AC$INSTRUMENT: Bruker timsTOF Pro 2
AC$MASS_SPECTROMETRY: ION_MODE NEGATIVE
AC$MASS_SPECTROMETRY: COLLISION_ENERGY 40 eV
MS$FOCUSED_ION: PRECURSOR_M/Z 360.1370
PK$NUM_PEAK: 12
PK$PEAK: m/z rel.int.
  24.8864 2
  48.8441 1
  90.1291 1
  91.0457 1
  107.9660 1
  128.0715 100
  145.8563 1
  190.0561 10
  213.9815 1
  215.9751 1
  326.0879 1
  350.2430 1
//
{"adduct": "[M-H]-", "formula": "C18H20FN3O4", "fragments": "190.0561 C10H7FN2O-, 128.0715 C6H10NO2-", "smiles": "Cc1ccc(-c2noc(CCC(=O)N3CCCC(C(=O)O)C3)n2)cc1F"}
